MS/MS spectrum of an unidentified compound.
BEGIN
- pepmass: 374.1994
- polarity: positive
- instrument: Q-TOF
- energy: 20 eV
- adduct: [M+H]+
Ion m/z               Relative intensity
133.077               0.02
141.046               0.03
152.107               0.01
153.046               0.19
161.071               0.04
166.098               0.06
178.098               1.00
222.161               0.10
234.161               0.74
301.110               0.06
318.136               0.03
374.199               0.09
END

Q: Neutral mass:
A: 373.1914
Q: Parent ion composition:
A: C19H25FN5O2+
Q: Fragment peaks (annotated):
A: 301.110 C15H14FN4O2+, 234.161 C13H20N3O+, 222.161 C12H20N3O+, 166.098 C8H12N3O+, 153.046 C7H6FN2O+
Q: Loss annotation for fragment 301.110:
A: C4H11N
Q: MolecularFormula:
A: C19H24FN5O2
Q: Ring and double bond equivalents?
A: 10
Q: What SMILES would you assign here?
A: Cn1cc(C2C(CNC(=O)c3ncccc3F)CC(=O)N2C(C)(C)C)cn1
